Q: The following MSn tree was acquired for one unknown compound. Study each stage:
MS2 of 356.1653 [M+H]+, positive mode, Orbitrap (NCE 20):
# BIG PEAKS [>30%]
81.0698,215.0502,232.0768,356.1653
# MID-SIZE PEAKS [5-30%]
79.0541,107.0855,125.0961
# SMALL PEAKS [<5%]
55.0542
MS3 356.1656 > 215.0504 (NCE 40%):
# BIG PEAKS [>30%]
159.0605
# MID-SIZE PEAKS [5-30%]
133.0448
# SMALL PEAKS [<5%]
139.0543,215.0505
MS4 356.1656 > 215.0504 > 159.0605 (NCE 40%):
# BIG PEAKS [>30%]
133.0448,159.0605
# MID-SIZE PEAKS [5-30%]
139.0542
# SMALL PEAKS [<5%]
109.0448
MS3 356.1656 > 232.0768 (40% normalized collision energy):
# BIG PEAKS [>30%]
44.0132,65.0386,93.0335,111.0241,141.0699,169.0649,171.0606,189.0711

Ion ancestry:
C21H23FNO3+ -(C8H15NO)-> C13H8FO2+ -(C2O2)-> C11H8F+
C21H23FNO3+ -(C8H12O)-> C13H11FNO2+
What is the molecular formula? C21H22FNO3. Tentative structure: O=C(NC1CCC12CCOCC2)c1cccc(Oc2ccc(F)cc2)c1.
